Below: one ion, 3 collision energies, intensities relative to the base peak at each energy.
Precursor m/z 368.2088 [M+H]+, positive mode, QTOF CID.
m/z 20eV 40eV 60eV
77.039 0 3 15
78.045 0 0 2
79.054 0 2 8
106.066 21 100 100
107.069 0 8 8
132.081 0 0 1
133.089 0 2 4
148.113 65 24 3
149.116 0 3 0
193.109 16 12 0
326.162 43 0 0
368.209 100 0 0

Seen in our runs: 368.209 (C20H26N5O2+) tops the low-energy scan, 106.066 (C7H8N+) tops the high-energy scan.
Q: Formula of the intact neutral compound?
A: C20H25N5O2
Q: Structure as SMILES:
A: Cc1nc(C#N)c(N2CCN(C(=O)CN(c3ccccc3)C(C)C)CC2)o1
